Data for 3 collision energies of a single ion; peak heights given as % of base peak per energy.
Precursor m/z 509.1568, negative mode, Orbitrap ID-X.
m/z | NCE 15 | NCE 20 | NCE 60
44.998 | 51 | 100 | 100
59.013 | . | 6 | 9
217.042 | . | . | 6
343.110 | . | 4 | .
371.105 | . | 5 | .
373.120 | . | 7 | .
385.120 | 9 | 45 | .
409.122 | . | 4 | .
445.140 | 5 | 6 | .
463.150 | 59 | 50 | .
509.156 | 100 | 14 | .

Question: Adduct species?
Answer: [M+HCOO]-
Question: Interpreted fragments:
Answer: 463.150 C24H28ClO7-, 385.120 C22H22ClO4-
Question: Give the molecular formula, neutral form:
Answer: C24H29ClO7
Question: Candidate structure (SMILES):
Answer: OCC1OC(c2ccc(Cl)c(Cc3ccc(OCCOC4CC4)cc3)c2)C(O)C(O)C1O
Question: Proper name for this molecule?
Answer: Bexagliflozin
